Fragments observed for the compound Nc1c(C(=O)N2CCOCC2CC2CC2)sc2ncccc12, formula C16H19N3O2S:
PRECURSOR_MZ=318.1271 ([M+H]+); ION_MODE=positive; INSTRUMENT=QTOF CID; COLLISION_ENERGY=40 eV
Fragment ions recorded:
177.0122 ... 100
149.0172 ... 57
105.0455 ... 7
318.1280 ... 4
151.0330 ... 3
86.0605 ... 2
CCS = 176.5
